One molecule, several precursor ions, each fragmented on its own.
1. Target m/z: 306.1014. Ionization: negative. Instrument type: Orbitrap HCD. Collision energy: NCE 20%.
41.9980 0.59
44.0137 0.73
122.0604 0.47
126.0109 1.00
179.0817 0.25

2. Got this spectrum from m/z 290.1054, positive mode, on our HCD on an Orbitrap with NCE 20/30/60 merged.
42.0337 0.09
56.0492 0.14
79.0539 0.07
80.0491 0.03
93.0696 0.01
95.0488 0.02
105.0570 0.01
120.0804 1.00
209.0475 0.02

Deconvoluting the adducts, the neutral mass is 307.1087 from 306.1014 as [M-H]-; 307.1087 from 290.1054 as [M+H-H2O]+.
{"formula": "C15H18ClN3O2", "fragments": "from the [M-H]- precursor, 179.0817 C9H11N2O2-; 44.0137 CH2NO-; 41.9980 CNO-", "smiles": "Cn1cccc1C(O)CCNC(=O)Nc1ccccc1Cl"}
